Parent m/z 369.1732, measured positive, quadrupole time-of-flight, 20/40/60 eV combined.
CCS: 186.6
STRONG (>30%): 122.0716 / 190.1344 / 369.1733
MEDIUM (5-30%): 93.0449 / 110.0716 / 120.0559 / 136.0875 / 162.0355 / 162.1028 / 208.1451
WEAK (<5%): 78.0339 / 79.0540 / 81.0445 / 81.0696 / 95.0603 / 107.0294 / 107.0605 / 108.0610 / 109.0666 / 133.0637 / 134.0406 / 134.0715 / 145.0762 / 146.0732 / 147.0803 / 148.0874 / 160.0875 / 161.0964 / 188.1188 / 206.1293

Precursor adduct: [M+H]+. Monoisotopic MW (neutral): 368.1649. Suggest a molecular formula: C20H21FN4O2. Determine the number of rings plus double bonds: 12. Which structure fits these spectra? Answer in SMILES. O=C(Nc1cccnc1N1CCC(CO)CC1)c1cc2c(F)cccc2[nH]1.
